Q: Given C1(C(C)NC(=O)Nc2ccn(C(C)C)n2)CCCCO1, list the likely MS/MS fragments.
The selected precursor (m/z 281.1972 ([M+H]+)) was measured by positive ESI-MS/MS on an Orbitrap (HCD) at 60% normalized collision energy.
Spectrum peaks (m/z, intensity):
large at m/z 57.0332 [C3H5O+] 84.0552 [C3H6N3+] 95.0851 [C7H11+] 110.0344 [C4H4N3O+].
medium at m/z 67.0539 [C5H7+].
